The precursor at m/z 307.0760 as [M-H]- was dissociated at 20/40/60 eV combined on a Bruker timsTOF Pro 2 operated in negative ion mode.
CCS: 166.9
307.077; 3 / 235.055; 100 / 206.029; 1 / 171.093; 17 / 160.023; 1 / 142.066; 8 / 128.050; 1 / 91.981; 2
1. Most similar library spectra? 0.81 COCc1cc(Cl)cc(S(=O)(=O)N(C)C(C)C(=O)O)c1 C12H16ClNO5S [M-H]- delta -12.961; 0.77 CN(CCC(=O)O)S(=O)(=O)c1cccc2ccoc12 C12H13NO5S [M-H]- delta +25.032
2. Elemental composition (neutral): C14H16N2O4S
3. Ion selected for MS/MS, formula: C14H15N2O4S-
4. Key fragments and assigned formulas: 235.055 C11H11N2O2S-; 142.066 C10H8N-
5. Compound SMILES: Cc1ccc2cccnc2c1S(=O)(=O)N(C)CCC(=O)O
6. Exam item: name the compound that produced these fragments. 3-(N-methyl-7-methylquinoline-8-sulfonamido)propanoic acid
